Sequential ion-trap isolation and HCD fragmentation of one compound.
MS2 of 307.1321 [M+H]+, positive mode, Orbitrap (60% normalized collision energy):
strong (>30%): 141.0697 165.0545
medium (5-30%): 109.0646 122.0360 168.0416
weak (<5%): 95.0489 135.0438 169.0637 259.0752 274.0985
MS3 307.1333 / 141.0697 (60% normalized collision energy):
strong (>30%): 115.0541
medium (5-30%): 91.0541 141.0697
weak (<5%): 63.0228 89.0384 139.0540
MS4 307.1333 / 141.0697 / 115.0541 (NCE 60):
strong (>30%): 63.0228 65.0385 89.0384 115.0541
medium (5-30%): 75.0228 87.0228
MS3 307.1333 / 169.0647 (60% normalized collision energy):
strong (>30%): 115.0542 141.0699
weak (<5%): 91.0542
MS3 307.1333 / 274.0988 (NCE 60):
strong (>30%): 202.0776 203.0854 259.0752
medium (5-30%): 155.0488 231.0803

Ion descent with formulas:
C20H19O3+, minus C9H10O3 gives C11H9+, minus C2H2 gives C9H7+
C20H19O3+, minus C8H10O2 gives C12H9O+
C20H19O3+, minus CH5O gives C19H14O2+
What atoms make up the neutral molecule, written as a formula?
C20H18O3
Which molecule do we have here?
1-(2,4-dimethoxyphenyl)-2-(2-naphthyl)ethanone
Give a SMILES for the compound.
c1cccc2cc(CC(=O)c3ccc(OC)cc3OC)ccc12
